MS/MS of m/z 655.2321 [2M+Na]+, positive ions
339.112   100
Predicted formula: C17H17FN2O3. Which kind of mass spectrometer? Bruker timsTOF Pro 2. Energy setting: 40 eV. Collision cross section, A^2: 243.6.
